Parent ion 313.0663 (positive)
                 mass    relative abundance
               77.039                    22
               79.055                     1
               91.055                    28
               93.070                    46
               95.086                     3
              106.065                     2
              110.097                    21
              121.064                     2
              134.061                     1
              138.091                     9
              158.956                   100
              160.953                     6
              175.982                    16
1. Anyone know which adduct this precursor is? [M+H]+
2. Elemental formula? C12H17BrN4O
3. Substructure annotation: amide; primary amine; pyrazole; aryl bromide
4. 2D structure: NC1CC2CC(C(=O)NCc3[nH]ncc3Br)CC12
5. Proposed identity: rac-(1R,5R,6S)-6-amino-N-[(4-bromo-1H-pyrazol-5-yl)methyl]bicyclo[3.2.0]heptane-3-carboxamide
6. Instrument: Bruker timsTOF Pro 2
7. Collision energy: 40 eV
8. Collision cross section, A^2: 167.6
